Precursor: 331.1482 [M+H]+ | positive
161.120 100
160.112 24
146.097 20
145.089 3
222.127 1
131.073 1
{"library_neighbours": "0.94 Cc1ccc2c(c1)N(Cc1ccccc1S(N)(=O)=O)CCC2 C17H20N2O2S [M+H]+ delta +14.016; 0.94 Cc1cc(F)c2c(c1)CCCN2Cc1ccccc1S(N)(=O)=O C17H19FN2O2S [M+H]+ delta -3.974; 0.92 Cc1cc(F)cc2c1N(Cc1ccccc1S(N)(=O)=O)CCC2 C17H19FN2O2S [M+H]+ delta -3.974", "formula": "C18H22N2O2S", "fragments": "161.120 C11H15N+; 160.112 C11H14N+; 146.097 C10H12N+", "rdbe": "9", "smiles": "Cc1cc(C)c2c(c1)N(Cc1ccccc1S(N)(=O)=O)CCC2", "name": "2-[(5,7-dimethyl-1,2,3,4-tetrahydroquinolin-1-yl)methyl]benzene-1-sulfonamide", "instrument": "Bruker timsTOF Pro 2", "collision_energy": "40 eV", "ccs": "173.2"}
